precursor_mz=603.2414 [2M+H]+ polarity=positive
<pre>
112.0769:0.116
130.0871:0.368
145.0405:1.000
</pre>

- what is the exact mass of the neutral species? 301.1175
- What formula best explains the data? C14H15N5O3
- Give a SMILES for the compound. O=C(O)C1CCCN(C(=O)c2ccc(-n3cnnn3)cc2)C1
- Which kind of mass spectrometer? Bruker timsTOF Pro 2
- Energy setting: 40 eV
- Collision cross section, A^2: 233.0
